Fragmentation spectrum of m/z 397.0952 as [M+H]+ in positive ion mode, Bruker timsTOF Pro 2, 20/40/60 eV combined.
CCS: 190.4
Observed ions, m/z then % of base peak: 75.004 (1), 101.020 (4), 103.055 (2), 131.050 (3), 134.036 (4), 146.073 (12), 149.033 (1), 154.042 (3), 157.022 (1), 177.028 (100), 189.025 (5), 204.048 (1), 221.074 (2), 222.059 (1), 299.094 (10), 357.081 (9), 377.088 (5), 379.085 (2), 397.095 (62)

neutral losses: FH (hydrogen fluoride) to 377.088
formula: C17H15F3N4O2S
smiles: COc1ccc(-c2nc(NC(=O)c3cn(C)nc3C(F)(F)F)sc2C)cc1
